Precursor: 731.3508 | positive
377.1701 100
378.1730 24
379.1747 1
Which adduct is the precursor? [2M+Na]+
Proposed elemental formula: C18H22N6O2
Fragment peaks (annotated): 377.1701 C18H22N6NaO2+
Instrument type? Bruker timsTOF Pro 2
Collision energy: 20 eV
CCS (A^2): 271.9
